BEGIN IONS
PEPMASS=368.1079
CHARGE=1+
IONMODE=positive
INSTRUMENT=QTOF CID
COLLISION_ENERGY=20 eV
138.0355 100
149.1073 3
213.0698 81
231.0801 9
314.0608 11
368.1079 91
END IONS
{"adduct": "[M+H]+", "candidate_formulas": "C12H21ClF3NO6 (-0.9 ppm), C15H16F2N5O2P (-0.9 ppm), C16H18FN3O4S (+1.1 ppm), C12H20ClFN5O3P (+8.1 ppm); 113 CHNOPSFCl formulas within 10 ppm", "formula": "C16H18FN3O4S", "smiles": "CCc1nc(S(=O)(=O)Nc2ccc(C(=O)O)cc2F)cn1CC1CC1"}
